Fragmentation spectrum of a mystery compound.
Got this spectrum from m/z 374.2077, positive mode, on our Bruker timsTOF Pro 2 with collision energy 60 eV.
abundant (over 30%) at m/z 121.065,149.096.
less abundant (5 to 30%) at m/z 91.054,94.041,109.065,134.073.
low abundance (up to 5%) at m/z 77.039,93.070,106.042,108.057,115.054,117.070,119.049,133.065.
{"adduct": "[M+H]+", "formula": "C20H27N3O4", "smiles": "COc1ccc(C(C)(C)C(=O)N2CCOC(c3noc(C(C)C)n3)C2)cc1"}
